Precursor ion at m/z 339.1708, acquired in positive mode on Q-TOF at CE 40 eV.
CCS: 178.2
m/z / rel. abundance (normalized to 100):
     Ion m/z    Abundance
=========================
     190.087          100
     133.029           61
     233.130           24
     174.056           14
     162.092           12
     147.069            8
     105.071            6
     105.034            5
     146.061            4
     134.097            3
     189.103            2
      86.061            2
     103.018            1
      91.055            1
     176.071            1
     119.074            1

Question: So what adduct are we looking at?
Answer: [M+H]+
Question: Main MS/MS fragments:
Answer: 233.130 C13H17N2O2+, 190.087 C11H12NO2+, 133.029 C8H5O2+
Question: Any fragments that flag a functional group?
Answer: 105.034 = benzoyl
Question: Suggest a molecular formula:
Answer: C20H22N2O3
Question: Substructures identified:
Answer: amide; benzene ring
Question: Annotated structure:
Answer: CCN(C)C(=O)c1cccc(C(=O)N2CCOc3ccccc3C2)c1
